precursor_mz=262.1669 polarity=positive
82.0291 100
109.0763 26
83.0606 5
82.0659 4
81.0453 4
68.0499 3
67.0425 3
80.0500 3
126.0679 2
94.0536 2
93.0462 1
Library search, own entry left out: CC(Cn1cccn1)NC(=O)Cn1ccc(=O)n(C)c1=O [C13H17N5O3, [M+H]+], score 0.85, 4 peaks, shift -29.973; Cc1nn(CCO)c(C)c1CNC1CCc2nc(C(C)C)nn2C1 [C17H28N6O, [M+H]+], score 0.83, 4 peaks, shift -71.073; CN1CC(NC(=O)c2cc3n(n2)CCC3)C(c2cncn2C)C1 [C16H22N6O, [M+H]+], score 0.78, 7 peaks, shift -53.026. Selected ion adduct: [M+H]+. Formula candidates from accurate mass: C13H19N5O (+2.5 ppm), C11H24N3O2P (-3.8 ppm), C13H27NS2 (+4.3 ppm), C12H23NO5 (+7.7 ppm); 7 CHNOPSFCl formulas within 10 ppm. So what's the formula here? C13H19N5O. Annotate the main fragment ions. 109.0763 C6H9N2+, 83.0606 C4H7N2+, 81.0453 C4H5N2+. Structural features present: pyrazole, pyrimidine. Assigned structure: n1cnc(N(C)C(C)c2cnn(C)c2)cc1OCC. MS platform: Bruker timsTOF Pro 2. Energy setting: 60 eV. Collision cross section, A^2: 163.6.
